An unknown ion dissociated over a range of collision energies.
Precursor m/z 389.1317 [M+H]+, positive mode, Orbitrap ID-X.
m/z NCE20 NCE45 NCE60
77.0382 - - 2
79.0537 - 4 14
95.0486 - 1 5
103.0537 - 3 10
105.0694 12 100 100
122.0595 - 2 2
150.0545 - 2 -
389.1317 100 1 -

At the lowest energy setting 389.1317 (C23H21N2O2S+) is the base peak; at the highest, 105.0694 (C8H9+) is.
Which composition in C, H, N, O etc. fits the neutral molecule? C23H20N2O2S. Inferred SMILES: Oc1ccc(-c2csc(=Nc3ccccc3)n2CCc2ccccc2)c(O)c1.
